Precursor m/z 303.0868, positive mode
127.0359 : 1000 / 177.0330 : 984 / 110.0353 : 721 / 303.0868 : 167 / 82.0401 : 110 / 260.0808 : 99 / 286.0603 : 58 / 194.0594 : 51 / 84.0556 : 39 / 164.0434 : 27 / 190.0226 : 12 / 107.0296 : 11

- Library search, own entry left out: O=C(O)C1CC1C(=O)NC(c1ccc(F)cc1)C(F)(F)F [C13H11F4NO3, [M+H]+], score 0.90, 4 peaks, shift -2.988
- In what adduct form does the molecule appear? [M+H]+
- Neutral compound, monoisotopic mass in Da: 302.0791
- Write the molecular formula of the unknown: C12H10F4N4O
- Main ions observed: 177.0330 C8H5F4+; 110.0353 C4H4N3O+; 82.0401 C3H4N3+
- What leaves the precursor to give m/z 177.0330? C4H6N4O
- Top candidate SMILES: O=C(Nc1cc[nH]n1)NC(c1ccc(F)cc1)C(F)(F)F
- Name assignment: 3-(1H-pyrazol-3-yl)-1-[(1S)-2,2,2-trifluoro-1-(4-fluorophenyl)ethyl]urea
- Which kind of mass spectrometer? Bruker timsTOF Pro 2
- Collision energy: 20/40/60 eV combined
- Collision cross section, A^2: 166.2
